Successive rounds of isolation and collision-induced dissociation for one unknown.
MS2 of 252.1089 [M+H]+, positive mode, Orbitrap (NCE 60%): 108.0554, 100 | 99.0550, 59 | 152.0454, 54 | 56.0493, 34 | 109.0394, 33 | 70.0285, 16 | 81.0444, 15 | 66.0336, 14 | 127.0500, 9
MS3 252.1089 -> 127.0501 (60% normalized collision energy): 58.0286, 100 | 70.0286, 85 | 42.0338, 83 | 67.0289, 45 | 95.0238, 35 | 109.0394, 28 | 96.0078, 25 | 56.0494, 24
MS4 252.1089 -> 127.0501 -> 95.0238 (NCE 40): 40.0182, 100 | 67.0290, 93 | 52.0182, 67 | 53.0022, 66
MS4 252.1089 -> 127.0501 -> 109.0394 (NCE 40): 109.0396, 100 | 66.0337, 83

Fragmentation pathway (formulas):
C10H14N5O3+ -(C5H7N3O)-> C5H7N2O2+ -(CH4O)-> C4H3N2O+
C10H14N5O3+ -(C5H7N3O)-> C5H7N2O2+ -(H2O)-> C5H5N2O+
Molecular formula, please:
C10H13N5O3
Inferred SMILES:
COc1nccc(NC(=O)N2CCNC(=O)C2)n1
